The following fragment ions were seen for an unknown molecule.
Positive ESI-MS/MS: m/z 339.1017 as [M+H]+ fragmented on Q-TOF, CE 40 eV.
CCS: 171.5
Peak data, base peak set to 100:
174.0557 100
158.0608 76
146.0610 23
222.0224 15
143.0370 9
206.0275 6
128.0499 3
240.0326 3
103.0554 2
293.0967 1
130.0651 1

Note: [M+H]+ assumed; M = 339.1017 - 1.0073 = 338.0944 Da.
Elemental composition C15H18N2O5S (+2.3 ppm, RDBE 8), picked from 95 formulas within 10 ppm.
The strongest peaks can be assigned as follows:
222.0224 C10H8NO3S+, loss of C5H11NO2
206.0275 C10H8NO2S+, loss of C5H11NO3
158.0608 C10H8NO+, loss of C5H11NO4S
146.0610 C9H8NO+, loss of C6H11NO4S
128.0499 C9H6N+, loss of C6H13NO5S
These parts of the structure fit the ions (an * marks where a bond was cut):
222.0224 *S(=O)(=O)c1ccc(OC)c2cccnc12
158.0608 *c1ccc(OC)c2cccnc12
146.0610 *Oc1ccc(*)c2ncccc12
128.0499 *c1ccc(*)c2ncccc12
Correct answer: CCCC(NS(=O)(=O)c1ccc(OC)c2cccnc12)C(=O)O with formula C15H18N2O5S
